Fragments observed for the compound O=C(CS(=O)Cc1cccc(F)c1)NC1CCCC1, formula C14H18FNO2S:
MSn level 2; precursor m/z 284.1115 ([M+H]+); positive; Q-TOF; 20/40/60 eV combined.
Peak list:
Ion m/z | Relative
--- | ---
83.030 | 0.114
109.046 | 1.000
127.100 | 0.028
141.017 | 0.033
158.064 | 0.030
175.067 | 0.051
198.039 | 0.020
216.049 | 0.035
284.112 | 0.103
